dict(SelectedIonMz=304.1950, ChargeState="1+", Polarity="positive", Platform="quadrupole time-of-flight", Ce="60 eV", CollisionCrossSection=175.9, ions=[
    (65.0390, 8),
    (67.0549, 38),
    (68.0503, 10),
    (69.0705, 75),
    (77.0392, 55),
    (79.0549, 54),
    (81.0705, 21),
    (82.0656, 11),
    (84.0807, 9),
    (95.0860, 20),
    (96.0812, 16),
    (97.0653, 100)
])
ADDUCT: [M+H]+
NEUTRAL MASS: 303.1868
PRECURSOR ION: C15H30NO3S+
FORMULA: C15H29NO3S
RDBE: 2
SMILES: CC1CCC(CNCC2(S(C)(=O)=O)CCOCC2)CC1
NAME: [(4-methanesulfonyloxan-4-yl)methyl][(4-methylcyclohexyl)methyl]amine
